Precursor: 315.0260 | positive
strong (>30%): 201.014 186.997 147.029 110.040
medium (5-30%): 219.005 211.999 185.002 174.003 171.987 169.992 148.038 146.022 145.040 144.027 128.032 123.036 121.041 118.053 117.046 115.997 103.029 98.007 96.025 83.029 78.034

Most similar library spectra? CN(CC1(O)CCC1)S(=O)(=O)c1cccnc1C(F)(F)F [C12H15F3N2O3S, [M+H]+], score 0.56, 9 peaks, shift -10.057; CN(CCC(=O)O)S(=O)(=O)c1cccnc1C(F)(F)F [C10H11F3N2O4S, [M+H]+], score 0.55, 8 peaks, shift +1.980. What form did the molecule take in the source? [M+H]+. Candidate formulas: C7H12ClFN6OS2 (+0.2 ppm), C9H9F3N2O5S (+0.9 ppm), C14H7ClN4O3 (-6.2 ppm), C9H12ClF5O2S (+6.5 ppm), C9H10ClF3N4OS (-9.1 ppm); 98 CHNOPSFCl formulas within 10 ppm. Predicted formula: C9H9F3N2O5S. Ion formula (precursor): C9H10F3N2O5S+. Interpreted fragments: 186.997 C6H4FN2O2S+, 110.040 C6H5FN+, 78.034 C5H4N+. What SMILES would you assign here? O=C(O)C(O)CNS(=O)(=O)c1cccnc1C(F)(F)F. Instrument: Bruker timsTOF Pro 2. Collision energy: 40 eV. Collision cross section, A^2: 153.8.
